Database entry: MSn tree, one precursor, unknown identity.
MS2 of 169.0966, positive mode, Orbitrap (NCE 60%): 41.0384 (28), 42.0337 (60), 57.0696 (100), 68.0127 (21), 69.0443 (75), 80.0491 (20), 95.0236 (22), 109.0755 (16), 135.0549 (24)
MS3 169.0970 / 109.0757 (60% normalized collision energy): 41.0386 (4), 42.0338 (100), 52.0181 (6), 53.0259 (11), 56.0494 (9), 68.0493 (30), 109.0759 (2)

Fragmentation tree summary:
C8H13N2O2+, minus C2H4O2 gives C6H9N2+
Q: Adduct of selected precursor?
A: [M+H]+
Q: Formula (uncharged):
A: C8H12N2O2
Q: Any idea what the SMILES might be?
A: CC(C)(C)c1[nH]ncc1C(=O)O
